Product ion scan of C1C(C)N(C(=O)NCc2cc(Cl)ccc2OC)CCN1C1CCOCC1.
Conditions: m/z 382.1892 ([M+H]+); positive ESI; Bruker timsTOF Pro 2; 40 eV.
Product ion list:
84.081   2%, 98.084   3%, 101.108   13%, 113.108   18%, 125.016   2%, 155.025   5%, 167.119   2%, 185.165   100%
Collision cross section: 269.9
